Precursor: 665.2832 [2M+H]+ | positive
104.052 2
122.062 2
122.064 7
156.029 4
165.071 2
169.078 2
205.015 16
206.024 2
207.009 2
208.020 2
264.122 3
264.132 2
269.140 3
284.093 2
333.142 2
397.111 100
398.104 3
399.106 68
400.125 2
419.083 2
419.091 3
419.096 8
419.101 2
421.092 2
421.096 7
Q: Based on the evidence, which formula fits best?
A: C15H22F2N2O2S
Q: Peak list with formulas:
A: 122.064 C4H12NOS+
Q: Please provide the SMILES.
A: CC(CS(C)=O)NC(=O)NC(c1ccc(F)cc1F)C(C)C
Q: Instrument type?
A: Bruker timsTOF Pro 2
Q: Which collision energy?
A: 40 eV
Q: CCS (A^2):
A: 246.2
